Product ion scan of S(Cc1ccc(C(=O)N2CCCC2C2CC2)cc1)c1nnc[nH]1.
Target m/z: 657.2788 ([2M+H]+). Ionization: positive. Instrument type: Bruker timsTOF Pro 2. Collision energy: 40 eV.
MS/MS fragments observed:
329.144 999 C17H21N4OS+
218.039 132 C10H8N3OS+
228.139 82 C15H18NO+
260.111 69 C15H18NOS+
229.147 34
200.144 32 C14H18N+
